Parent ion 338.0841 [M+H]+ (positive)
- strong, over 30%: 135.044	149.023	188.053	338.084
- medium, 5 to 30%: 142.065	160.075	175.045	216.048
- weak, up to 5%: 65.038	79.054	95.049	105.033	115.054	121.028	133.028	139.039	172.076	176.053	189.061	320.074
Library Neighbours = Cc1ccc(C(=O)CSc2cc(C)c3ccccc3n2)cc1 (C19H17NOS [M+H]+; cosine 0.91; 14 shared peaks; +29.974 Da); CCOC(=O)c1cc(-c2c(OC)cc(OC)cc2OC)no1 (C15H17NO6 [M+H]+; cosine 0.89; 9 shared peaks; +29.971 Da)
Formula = C19H15NO3S
Smiles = Cc1cc(SCC(=O)c2ccc3c(c2)OCO3)nc2ccccc12
Instrument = Orbitrap ID-X
Collision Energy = stepped or merged NCE 20/45/60
